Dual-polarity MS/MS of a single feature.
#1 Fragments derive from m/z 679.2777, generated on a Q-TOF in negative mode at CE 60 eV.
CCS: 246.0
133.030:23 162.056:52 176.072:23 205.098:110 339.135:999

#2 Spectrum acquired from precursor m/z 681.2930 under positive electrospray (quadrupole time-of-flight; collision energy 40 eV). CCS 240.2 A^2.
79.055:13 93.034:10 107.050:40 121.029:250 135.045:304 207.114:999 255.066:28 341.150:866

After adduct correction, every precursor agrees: 340.1425 from 679.2777 as [2M-H]-; 340.1429 from 681.2930 as [2M+H]+.
1. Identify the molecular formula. C19H20N2O4
2. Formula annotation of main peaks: from the [2M-H]- precursor, 339.135 C19H19N2O4-; 205.098 C11H13N2O2-; 162.056 C9H8NO2-
3. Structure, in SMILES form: O=C(c1cccc(O)c1)N1CCN(C(=O)C2CC2c2ccco2)CC1
